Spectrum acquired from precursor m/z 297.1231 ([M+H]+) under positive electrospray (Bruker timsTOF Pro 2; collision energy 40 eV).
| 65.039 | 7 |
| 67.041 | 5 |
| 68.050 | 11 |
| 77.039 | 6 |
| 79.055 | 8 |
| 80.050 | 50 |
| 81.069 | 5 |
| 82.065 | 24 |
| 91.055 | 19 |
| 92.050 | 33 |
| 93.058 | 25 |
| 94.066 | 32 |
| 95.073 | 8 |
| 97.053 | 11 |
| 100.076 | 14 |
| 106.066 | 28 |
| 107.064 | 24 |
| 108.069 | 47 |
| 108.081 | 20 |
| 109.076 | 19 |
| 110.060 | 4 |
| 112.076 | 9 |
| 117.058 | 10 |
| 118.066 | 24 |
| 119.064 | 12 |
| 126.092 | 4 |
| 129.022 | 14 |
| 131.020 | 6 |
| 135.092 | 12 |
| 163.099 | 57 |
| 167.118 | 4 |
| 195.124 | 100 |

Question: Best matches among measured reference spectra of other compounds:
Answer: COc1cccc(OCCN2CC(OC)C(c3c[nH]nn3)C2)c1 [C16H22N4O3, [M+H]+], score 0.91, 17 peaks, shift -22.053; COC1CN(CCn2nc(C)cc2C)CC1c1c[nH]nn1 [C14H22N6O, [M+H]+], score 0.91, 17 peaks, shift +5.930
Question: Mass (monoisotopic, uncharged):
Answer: 296.1152
Question: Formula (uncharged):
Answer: C12H17ClN6O
Question: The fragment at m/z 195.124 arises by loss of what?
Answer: C3H3ClN2
Question: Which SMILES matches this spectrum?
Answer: O(C)C1CN(CCn2cc(Cl)cn2)CC1c1c[nH]nn1
